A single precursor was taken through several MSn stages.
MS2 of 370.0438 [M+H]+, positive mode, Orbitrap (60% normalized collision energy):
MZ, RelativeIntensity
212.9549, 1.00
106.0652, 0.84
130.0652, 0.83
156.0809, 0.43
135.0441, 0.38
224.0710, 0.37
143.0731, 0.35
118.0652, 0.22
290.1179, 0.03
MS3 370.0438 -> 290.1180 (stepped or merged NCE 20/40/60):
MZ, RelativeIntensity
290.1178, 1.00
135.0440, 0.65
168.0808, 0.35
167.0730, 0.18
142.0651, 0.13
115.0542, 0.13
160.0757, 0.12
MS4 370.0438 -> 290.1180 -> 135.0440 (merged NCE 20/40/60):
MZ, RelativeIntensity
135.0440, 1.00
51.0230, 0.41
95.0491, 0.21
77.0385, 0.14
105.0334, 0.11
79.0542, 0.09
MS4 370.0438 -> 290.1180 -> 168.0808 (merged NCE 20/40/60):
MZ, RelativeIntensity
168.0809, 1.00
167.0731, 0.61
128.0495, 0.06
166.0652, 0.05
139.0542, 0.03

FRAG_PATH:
C19H17BrNO2+ -(BrH)-> C19H16NO2+ -(C11H9N)-> C8H7O2+
C19H17BrNO2+ -(BrH)-> C19H16NO2+ -(C7H6O2)-> C12H10N+
Question: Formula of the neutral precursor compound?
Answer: C19H16BrNO2
Question: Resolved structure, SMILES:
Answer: Brc1cc2c(cc1C1Nc3ccccc3C3C=CCC31)OCO2
